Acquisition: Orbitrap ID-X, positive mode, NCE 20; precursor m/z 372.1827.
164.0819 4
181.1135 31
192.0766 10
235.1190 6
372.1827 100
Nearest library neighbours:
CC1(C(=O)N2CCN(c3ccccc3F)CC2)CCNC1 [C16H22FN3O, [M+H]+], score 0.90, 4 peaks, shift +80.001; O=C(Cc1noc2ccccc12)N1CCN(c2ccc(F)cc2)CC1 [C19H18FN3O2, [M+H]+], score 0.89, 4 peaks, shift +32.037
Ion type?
[M+H]+
Composition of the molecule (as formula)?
C19H22FN5O2
Assign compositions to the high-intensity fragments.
235.1190 C11H15N4O2+, 192.0766 C9H10N3O2+, 181.1135 C10H14FN2+, 164.0819 C8H10N3O+
Canonical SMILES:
O=C1NCCCc2nn(CC(=O)N3CCN(c4ccccc4F)CC3)cc21
